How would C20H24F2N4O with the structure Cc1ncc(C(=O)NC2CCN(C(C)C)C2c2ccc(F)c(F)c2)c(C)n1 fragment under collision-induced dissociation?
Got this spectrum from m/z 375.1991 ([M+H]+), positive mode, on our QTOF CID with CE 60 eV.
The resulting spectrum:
strong (>30%): 80.050 107.061 [C6H7N2+] 127.035 [C7H5F2+] 135.056 [C7H7N2O+] 145.045 [C10H6F+] 153.051 [C9H7F2+] 164.044 [C10H6F2+] 165.051 [C10H7F2+] 182.078 [C10H10F2N+]
medium (5-30%): 115.055 133.045 [C9H6F+] 180.062 [C10H8F2N+]
